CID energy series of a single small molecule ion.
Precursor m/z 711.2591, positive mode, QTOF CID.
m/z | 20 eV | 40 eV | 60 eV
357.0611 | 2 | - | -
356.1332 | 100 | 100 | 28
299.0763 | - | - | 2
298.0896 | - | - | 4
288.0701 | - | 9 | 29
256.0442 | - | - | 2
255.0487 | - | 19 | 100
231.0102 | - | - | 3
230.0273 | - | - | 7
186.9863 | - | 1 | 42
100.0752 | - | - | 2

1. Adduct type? [2M+H]+
2. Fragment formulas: 288.0701 C12H15FNO4S+; 255.0487 C12H12FO3S+; 186.9863 C7H4FO3S+
3. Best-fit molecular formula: C17H22FNO4S
4. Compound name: 4-[5-(cyclopentanesulfonyl)-2-fluorobenzoyl]-3-methylmorpholine
5. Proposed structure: CC1COCCN1C(=O)c1cc(S(=O)(=O)C2CCCC2)ccc1F
